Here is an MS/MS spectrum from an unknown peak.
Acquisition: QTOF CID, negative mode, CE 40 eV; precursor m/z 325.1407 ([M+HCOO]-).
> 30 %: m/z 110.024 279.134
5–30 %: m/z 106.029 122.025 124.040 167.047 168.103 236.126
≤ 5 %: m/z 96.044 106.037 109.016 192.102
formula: C14H20N2O4
groups: amide, alcohol, furan
smiles: CC1(C)CCCC1(O)CNC(=O)c1cc(C(N)=O)co1
